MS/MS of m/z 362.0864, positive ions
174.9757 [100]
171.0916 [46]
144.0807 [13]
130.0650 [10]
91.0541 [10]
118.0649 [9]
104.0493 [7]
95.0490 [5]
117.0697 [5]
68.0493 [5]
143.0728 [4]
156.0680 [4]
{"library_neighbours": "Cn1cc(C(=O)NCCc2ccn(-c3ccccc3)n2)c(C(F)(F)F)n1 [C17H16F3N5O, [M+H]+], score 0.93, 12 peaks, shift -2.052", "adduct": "[M+H]+", "candidate_formulas": "C13H19F4NO2S2 (-0.6 ppm), C18H14ClF2N3O (-0.6 ppm), C12H22Cl2FN3O2S (-0.7 ppm), C16H13F2N5OS (-4.9 ppm); 60 CHNOPSFCl formulas within 5 ppm", "formula": "C18H14ClF2N3O", "smiles": "O=C(NCCc1ccn(-c2ccccc2)n1)c1cc(F)c(F)cc1Cl", "instrument": "Orbitrap ID-X", "collision_energy": "NCE 60"}
